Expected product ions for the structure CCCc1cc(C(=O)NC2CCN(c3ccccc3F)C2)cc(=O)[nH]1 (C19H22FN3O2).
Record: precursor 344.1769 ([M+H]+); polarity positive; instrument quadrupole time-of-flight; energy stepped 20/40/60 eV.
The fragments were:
Intense, 30-100%: 344.177 [C19H23FN3O2+] 164.083. Moderate, 5-30%: 122.040 [C7H5FN+] 124.056 [C7H7FN+] 93.070 136.076 [C8H10NO+] 162.072 [C10H9FN+] 91.055.
